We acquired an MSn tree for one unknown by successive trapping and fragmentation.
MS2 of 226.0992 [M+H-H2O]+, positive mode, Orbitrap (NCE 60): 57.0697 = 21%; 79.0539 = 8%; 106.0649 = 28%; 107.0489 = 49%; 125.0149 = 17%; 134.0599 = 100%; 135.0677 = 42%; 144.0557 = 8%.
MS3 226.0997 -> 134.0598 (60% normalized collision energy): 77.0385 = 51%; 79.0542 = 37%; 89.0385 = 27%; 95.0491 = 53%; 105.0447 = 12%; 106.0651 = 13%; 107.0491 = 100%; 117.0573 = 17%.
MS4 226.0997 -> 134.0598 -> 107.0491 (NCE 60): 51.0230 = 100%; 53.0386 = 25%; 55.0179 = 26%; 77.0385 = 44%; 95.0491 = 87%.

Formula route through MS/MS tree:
C12H17ClNO+ -(C4H9Cl)-> C8H8NO+ -(CHN)-> C7H7O+
Molecular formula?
C12H18ClNO2
Classification:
Halophenols
Compound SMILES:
CC(C)(C)NCC(O)c1ccc(O)cc1Cl
Identity:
Hoku-81
